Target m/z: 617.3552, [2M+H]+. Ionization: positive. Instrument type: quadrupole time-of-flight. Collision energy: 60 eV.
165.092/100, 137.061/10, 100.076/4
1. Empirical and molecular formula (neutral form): C16H24N2O4
2. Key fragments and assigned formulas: 165.092 C10H13O2+, 137.061 C8H9O2+, 100.076 C5H10NO+
3. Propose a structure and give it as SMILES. C(C)Oc1cc(CNC(=O)C2NCCOC2C)ccc1OC
